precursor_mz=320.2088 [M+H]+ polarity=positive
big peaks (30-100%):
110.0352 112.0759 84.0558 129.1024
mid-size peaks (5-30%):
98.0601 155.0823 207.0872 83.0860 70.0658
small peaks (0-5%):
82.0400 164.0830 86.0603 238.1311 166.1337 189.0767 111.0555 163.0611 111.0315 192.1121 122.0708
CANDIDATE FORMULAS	C13H26FN5O3 (-1.4 ppm), C16H25N5O2 (+2.2 ppm), C15H29NO6 (+6.4 ppm), C11H23F2N9 (-9.2 ppm), C14H24F3N5 (+9.8 ppm); 12 CHNOPSFCl formulas within 10 ppm
FORMULA	C16H25N5O2
SMILES	CN1CC(NC(=O)Nc2ccnn2C2CCCCC2)CCC1=O
NAME	3-(1-cyclohexyl-1H-pyrazol-5-yl)-1-(1-methyl-6-oxopiperidin-3-yl)urea
INSTRUMENT	Bruker timsTOF Pro 2
COLLISION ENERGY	40 eV
CCS	178.6
